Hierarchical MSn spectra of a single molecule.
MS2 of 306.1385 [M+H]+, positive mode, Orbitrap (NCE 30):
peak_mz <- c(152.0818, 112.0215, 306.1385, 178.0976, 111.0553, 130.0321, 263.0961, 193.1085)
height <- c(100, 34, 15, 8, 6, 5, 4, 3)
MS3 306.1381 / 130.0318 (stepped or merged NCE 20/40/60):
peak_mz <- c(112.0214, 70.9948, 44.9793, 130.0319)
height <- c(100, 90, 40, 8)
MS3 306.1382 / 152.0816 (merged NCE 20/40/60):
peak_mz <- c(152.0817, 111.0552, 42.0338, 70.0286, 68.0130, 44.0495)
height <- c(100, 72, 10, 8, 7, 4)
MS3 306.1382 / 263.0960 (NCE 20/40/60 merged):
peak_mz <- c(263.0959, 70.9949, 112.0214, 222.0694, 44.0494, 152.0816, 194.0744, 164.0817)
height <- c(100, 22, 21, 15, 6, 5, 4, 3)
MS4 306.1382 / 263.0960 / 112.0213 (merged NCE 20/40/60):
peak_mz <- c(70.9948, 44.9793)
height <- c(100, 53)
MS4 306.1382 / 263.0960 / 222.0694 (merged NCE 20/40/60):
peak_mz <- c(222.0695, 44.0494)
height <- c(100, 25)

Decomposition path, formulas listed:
C14H20N5OS+, minus C7H10N2S gives C7H10N3O+
C14H20N5OS+, minus C2H5N gives C12H15N4OS+, minus C7H9N3O gives C5H6NS+
C14H20N5OS+, minus C2H5N gives C12H15N4OS+, minus C2H3N gives C10H12N3OS+
Formula:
C14H19N5OS
Please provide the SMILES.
Cc1nc(CN2CCN(c3cc(OC)ncn3)CC2)cs1
